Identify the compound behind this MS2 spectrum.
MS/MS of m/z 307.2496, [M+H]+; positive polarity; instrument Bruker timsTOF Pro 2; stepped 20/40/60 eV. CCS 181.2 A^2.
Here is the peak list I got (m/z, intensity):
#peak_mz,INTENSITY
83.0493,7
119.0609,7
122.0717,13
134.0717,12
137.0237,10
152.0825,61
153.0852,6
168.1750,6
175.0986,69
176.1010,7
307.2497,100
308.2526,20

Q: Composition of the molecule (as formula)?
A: C17H30N4O
Q: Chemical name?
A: rac-{[4-(propan-2-yl)cyclohexyl]methyl}({[(2R,3R)-2-(1H-1,2,4-triazol-5-yl)oxolan-3-yl]methyl})amine
Q: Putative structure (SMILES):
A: CC(C)C1CCC(CNCC2CCOC2c2ncn[nH]2)CC1
